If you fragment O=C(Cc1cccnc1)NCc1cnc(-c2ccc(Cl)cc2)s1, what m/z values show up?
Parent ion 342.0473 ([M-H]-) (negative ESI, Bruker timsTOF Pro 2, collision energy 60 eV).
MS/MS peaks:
# m/z	Intensität	Zuordnung
80.050	3	C5H6N-
92.050	100	C6H6N-
93.058	4	C6H7N-
108.081	4
111.986	19
116.049	5
118.029	3	C7H4NO-
144.044	3
170.005	2	C10H4NS-
171.057	5
CCS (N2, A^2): 185.0
